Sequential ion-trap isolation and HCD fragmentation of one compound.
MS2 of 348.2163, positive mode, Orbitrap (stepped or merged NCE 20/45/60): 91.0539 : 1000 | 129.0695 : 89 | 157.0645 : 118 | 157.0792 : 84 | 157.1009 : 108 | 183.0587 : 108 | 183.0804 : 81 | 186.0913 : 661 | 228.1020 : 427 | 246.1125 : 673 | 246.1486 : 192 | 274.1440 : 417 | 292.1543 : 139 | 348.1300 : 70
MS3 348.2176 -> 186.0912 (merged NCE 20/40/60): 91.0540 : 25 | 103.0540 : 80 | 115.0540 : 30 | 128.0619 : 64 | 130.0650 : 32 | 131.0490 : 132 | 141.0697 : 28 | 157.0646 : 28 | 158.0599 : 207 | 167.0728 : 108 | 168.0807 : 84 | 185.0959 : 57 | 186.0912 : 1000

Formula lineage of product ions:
C20H30NO4+ -(C8H18O3)-> C12H12NO+
Q: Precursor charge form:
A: [M+H]+
Q: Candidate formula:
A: C20H29NO4
Q: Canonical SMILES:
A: CCOC(=O)C1(Cc2ccccc2)CCCN(C(=O)OC(C)(C)C)C1
